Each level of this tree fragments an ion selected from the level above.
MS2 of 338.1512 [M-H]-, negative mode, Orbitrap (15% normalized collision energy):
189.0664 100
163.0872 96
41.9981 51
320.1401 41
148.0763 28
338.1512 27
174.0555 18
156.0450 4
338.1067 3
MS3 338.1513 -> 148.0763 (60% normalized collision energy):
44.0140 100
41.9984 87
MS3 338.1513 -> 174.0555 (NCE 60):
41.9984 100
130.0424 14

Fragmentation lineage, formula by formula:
C19H20N3O3- -(C10H10N2O2)-> C9H10NO-
C19H20N3O3- -(C9H12N2O)-> C10H8NO2-
Q: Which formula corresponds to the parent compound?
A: C19H21N3O3
Q: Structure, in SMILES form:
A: O=C(NCCNC(=O)c1ccccc1)NC1c2ccccc2CC1O
